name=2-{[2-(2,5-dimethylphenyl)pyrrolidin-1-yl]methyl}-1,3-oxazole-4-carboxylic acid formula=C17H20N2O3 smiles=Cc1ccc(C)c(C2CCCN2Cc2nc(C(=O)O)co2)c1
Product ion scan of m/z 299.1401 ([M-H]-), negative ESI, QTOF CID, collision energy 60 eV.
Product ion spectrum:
# intense, >30%
97.0408,149.0711,170.0960
# moderate, 5-30%
95.0254,107.0405,117.0451,144.0804,194.0963
